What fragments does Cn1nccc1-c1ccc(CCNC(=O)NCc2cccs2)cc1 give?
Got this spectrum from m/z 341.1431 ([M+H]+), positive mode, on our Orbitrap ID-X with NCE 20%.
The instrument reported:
strong (>30%): 341.1430 [C18H21N4OS+]
medium (5-30%): 228.1134 [C13H14N3O+]
weak (<5%): 97.0105 [C5H5S+] 185.1076 [C12H13N2+]
